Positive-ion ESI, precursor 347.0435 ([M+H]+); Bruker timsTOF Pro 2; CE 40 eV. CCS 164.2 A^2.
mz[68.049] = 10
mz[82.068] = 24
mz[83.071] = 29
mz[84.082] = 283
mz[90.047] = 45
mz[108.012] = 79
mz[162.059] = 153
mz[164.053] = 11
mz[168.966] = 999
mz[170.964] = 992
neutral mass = 346.0351
formula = C13H19BrN2O2S
fragments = 168.966 C7H6Br+; 162.059 C6H12NO2S+; 108.012 C2H6NO2S+; 90.047 C7H6+; 84.082 C5H10N+
name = N-[(2-bromophenyl)methyl]-1-methanesulfonylpiperidin-4-amine
smiles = C1CC(NCc2ccccc2Br)CCN1S(C)(=O)=O
